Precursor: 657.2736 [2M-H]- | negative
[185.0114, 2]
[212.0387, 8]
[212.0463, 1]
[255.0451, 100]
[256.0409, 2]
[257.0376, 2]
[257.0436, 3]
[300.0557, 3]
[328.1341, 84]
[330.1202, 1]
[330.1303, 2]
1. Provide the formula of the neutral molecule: C14H23N3O4S
2. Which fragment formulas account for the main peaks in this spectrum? 212.0387 C9H10NO3S-
3. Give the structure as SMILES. COc1ccc(CCNC(=O)NC(C)(C)C)cc1S(N)(=O)=O
4. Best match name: 3-tert-butyl-1-[2-(4-methoxy-3-sulfamoylphenyl)ethyl]urea
5. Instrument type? Bruker timsTOF Pro 2
6. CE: 20/40/60 eV combined
7. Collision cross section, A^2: 241.1
